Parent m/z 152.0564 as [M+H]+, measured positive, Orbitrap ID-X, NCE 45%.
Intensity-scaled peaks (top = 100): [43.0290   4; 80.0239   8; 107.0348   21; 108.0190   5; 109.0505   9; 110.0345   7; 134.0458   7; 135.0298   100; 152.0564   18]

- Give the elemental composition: C5H5N5O
- SMILES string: Nc1[nH]c(=O)nc2nc[nH]c12
- Proper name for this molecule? Isoxanthopterin
